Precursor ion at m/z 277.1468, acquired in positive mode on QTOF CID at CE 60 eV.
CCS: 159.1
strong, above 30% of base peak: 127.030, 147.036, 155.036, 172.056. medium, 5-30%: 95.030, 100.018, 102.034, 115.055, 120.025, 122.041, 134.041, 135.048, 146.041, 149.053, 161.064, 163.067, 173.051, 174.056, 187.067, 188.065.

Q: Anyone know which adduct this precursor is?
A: [M+H]+
Q: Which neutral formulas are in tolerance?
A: C12H22FN2O2P (-2.8 ppm), C14H17FN4O (+3.2 ppm), C13H22ClFN2O (-3.4 ppm); 17 CHNOPSFCl formulas within 10 ppm
Q: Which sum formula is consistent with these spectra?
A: C14H17FN4O
Q: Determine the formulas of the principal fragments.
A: 172.056 C11H7FN+, 147.036 C8H4FN2+, 127.030 C8H3N2+
Q: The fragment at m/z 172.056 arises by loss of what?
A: C3H11N3O
Q: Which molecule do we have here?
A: 2-[4-(2-cyano-3-fluorophenyl)-1,4-diazepan-1-yl]acetamide
Q: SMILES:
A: N#Cc1c(F)cccc1N1CCCN(CC(N)=O)CC1
